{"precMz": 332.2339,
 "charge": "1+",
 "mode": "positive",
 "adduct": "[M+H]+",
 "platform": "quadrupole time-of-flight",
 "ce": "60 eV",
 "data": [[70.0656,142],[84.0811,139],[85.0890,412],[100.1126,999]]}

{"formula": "C19H29N3O2", "fragments": "100.1126 C6H14N+; 85.0890 C5H11N+; 70.0656 C4H8N+", "diagnostic_ions": "70.0656 = pyrrolinium (proline/pyrrolidine immonium)", "groups": "amide, lactam, tertiary amine, benzene ring", "name": "(2R)-2-(dimethylamino)-3-methyl-N-[(1-methyl-5-oxo-2-phenylpyrrolidin-3-yl)methyl]butanamide", "smiles": "CC(C)C(C(=O)NCC1CC(=O)N(C)C1c1ccccc1)N(C)C"}
